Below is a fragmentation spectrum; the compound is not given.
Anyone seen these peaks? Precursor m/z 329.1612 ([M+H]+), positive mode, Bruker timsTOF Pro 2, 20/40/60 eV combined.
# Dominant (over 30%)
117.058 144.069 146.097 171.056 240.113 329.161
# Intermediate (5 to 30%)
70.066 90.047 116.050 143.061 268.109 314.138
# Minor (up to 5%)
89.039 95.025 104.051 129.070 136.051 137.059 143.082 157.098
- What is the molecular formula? C17H20N4O3
- Any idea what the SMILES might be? CON(C)C(=O)C1CCCN1C(=O)c1cncn1-c1ccccc1
- Name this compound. N-methoxy-N-methyl-1-(1-phenyl-1H-imidazole-5-carbonyl)pyrrolidine-2-carboxamide
